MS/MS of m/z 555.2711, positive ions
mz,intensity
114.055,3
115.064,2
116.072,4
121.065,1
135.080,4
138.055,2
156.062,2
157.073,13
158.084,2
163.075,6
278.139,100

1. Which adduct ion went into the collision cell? [2M+H]+
2. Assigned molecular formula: C15H19NO4
3. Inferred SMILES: c1(OCC(=O)N2CCC(C(=O)O)C2)c(C)cccc1C
4. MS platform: Bruker timsTOF Pro 2
5. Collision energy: 40 eV
6. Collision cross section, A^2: 231.2
